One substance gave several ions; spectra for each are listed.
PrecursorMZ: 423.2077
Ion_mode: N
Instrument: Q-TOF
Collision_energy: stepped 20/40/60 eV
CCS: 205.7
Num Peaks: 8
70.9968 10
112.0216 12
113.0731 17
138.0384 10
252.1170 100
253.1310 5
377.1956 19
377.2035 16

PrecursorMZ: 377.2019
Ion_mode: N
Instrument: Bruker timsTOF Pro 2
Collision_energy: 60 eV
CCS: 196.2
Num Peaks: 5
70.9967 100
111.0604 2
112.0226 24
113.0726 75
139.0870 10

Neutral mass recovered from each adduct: 378.2095 from 423.2077 as [M+HCOO]-; 378.2092 from 377.2019 as [M-H]-.
Molecular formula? C19H30N4O2S. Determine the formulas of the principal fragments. from the [M+HCOO]- precursor, 377.2035 C19H29N4O2S-, 252.1170 C12H18N3OS-, 138.0384 C7H8NS-, 113.0731 C5H9N2O-, 112.0216 C5H6NS-. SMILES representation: Cc1nc(C)c(C(C)NC(=O)C2CCCN2C(=O)NC2CCCCC2)s1.
